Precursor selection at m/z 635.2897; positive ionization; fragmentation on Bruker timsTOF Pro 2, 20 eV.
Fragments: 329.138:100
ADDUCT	[2M+Na]+
NEUTRAL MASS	306.1492
FORMULA	C15H19FN4O2
FRAGMENTS	329.138 C15H19FN4NaO2+
